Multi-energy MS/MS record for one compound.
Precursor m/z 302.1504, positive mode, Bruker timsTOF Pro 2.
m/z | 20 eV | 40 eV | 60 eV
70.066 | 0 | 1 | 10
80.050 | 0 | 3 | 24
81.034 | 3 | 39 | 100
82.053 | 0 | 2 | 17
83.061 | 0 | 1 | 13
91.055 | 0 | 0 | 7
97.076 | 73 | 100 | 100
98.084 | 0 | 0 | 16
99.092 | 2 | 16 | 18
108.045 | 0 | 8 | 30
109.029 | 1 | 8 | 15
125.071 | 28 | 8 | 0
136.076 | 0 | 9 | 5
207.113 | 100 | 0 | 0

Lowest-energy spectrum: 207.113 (C11H15N2O2+) on top. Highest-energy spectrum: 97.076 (C5H9N2+) on top.
- Ion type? [M+H]+
- Interpreted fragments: 207.113 C11H15N2O2+, 125.071 C6H9N2O+, 109.029 C6H5O2+, 108.045 C6H6NO+, 99.092 C5H11N2+, 98.084 C5H10N2+, 97.076 C5H9N2+, 83.061 C4H7N2+
- Empirical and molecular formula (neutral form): C16H19N3O3
- Annotation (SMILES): CC1CN(C(=O)c2ccc(Cn3ccccc3=O)o2)CCN1
